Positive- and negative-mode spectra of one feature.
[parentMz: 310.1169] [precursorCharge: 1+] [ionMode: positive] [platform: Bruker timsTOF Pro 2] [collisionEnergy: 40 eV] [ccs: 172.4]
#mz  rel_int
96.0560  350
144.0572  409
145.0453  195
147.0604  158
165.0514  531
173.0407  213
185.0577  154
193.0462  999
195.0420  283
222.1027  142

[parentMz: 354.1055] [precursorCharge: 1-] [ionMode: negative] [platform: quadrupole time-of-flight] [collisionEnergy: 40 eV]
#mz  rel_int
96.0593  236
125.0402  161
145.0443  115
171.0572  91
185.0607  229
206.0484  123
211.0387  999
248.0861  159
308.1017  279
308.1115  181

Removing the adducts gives 309.1096 from 310.1169 as [M+H]+; 309.1073 from 354.1055 as [M+HCOO]-.
FORMULA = C15H14F3N3O
FRAGMENTS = from the [M+HCOO]- precursor, 308.1017 C15H13F3N3O-, 211.0387 C11H6F3O-, 206.0484 C13H6N2O-, 125.0402 C10H5-
SMILES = Cn1cc(NC(=O)C2CC2c2ccccc2C(F)(F)F)cn1
